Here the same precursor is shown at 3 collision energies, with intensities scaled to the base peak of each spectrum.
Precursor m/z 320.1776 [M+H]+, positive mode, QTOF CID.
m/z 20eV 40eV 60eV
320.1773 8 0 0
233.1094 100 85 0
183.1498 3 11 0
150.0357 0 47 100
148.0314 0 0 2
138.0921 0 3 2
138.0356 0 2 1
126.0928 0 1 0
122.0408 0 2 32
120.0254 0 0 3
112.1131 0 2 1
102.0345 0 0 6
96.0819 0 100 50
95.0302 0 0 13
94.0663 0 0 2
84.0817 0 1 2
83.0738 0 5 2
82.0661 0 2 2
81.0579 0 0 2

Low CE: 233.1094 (C13H14FN2O+) most intense. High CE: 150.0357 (C8H5FNO+) most intense.
{"fragments": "233.1094 C13H14FN2O+, 183.1498 C10H19N2O+, 150.0357 C8H5FNO+, 122.0408 C7H5FN+, 96.0819 C6H10N+", "formula": "C17H22FN3O2", "smiles": "CCNC(=O)CC1CCCCN1Cc1nc2cc(F)ccc2o1"}
